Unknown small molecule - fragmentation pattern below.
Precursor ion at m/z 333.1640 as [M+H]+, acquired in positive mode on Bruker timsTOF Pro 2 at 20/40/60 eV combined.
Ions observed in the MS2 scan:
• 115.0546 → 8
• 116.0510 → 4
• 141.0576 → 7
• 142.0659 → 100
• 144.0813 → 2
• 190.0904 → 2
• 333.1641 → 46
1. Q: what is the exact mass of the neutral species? 332.1558
2. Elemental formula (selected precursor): C18H25N2O2S+
3. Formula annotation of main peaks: 142.0659 C10H8N+; 141.0576 C10H7N+
4. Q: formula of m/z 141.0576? C10H7N+
5. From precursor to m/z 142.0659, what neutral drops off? C8H17NO2S
6. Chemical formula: C18H24N2O2S
7. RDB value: 8
8. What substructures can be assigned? tertiary amine; benzene ring; pyridine
9. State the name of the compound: 2-methanesulfonyl-N-methyl-N-[(quinolin-8-yl)methyl]cyclohexan-1-amine
10. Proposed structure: C1CCCC(N(C)Cc2cccc3cccnc23)C1S(C)(=O)=O
